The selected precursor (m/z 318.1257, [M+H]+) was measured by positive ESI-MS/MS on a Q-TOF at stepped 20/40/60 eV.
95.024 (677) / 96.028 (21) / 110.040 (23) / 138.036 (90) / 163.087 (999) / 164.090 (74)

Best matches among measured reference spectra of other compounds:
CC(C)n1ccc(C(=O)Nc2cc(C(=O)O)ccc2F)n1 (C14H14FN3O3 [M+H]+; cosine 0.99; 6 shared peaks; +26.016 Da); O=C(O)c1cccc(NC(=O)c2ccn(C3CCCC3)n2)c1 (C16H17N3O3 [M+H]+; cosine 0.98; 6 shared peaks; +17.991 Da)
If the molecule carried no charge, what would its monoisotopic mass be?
317.1176
Formula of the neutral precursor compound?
C16H16FN3O3
Write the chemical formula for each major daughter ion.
138.036 C7H5FNO+, 95.024 C4H3N2O+
SMILES:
O=C(O)c1ccc(F)c(NC(=O)c2ccn(C3CCCC3)n2)c1
Which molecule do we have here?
3-(1-cyclopentyl-1H-pyrazole-3-amido)-4-fluorobenzoic acid
